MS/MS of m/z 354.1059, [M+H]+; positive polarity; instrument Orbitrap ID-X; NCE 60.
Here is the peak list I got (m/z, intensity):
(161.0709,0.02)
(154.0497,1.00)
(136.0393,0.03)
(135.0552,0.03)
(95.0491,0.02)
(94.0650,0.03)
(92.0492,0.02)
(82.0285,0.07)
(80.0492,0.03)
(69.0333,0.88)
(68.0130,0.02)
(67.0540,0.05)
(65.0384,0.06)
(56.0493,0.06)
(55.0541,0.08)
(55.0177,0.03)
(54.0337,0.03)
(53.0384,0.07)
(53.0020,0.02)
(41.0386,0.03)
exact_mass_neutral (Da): 353.0987. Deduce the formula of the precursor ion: C16H15F3N3O3+. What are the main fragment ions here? 136.0393 C7H6NO2+, 135.0552 C7H7N2O+, 94.0650 C6H8N+, 82.0285 C4H4NO+, 80.0492 C5H6N+, 69.0333 C4H5O+, 56.0493 C3H6N+, 41.0386 C3H5+. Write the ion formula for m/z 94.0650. C6H8N+. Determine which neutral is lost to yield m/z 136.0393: C9H9F3N2O. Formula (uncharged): C16H14F3N3O3. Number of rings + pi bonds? 10. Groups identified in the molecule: amide; pyridine; trifluoromethyl. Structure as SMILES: O=C(c1cc(C2CC2)on1)N1CC(Oc2ccnc(C(F)(F)F)c2)C1.
